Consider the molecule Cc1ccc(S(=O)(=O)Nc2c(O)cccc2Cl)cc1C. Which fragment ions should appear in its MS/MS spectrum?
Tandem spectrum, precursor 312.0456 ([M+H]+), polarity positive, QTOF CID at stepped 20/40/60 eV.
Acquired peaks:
77.0393 (15, C6H5+), 79.0553 (14), 80.0506 (2, C5H6N+), 103.0548 (14, C8H7+), 105.0707 (82, C8H9+), 107.0370 (6, C6H5NO+), 114.0112 (5, C5H5ClN+), 133.0770 (4), 142.0060 (9, C6H5ClNO+), 143.0141 (100), 149.0969 (3), 169.0324 (38, C8H9O2S+), 312.0457 (5, C14H15ClNO3S+)
CCS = 169.8
